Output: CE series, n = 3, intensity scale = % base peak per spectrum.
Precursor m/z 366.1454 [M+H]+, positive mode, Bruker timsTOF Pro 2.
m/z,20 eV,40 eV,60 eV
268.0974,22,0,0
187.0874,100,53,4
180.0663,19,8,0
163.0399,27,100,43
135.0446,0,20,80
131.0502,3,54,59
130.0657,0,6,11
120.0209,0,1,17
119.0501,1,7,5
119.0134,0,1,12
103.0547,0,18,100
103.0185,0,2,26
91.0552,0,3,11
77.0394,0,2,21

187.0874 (C11H11N2O+) dominates at low energy and 103.0547 (C8H7+) at high energy.
1. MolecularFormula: C20H19N3O4
2. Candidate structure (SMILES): COC(=O)c1cccc(C(=O)NC(Cc2nc(C)no2)c2ccccc2)c1
3. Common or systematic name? methyl 3-{[2-(3-methyl-1,2,4-oxadiazol-5-yl)-1-phenylethyl]carbamoyl}benzoate
